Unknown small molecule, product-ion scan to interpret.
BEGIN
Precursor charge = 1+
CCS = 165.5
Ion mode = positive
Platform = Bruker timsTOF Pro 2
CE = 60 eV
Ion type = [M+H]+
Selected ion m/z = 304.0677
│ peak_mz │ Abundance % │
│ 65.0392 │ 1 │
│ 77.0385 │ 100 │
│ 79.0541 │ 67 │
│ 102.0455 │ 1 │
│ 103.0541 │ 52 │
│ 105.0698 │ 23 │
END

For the [M+H]+ case the neutral comes to 304.0677 - 1.0073 = 303.0604 Da.
Mass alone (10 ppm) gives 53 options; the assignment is C12H17NO4S2, error +1.7 ppm, RDBE 5.
Peak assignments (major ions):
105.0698 C8H9+, loss of C4H9NO4S2
103.0541 C8H7+, loss of C4H11NO4S2
79.0541 C6H7+, loss of C6H11NO4S2
77.0385 C6H5+, loss of C6H13NO4S2; phenyl
Matched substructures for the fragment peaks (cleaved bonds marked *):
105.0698 *c1ccc(CC)cc1
103.0541 *c1ccc(CC)cc1
79.0541 *c1ccc(*)cc1
77.0385 *c1ccc(*)cc1
With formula C12H17NO4S2, the structure that explains the spectrum is CCc1ccc(S(=O)(=O)NC2CCS(=O)(=O)C2)cc1.
